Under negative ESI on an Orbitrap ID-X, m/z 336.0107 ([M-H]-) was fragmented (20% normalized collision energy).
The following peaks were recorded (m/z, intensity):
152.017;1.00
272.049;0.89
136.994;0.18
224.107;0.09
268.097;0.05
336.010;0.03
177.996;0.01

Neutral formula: C13H11N3O4S2. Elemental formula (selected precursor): C13H10N3O4S2-. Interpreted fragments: 272.049 C13H10N3O2S-; 152.017 C7H6NOS-; 136.994 C6H3NOS-. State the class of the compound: Carboxylic acids and derivatives / Amino acids, peptides, and analogues. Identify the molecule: tenoxicam. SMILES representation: CN1C(C(=O)Nc2ccccn2)=C(O)c2sccc2S1(=O)=O.
